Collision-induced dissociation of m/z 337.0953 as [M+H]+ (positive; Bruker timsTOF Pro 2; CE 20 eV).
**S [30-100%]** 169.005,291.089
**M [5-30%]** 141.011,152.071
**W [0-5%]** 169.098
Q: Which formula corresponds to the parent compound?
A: C16H17ClN2O4
Q: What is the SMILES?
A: CC(C)(C)c1cc(C(=O)NC(C(=O)O)c2ccc(Cl)cc2)no1
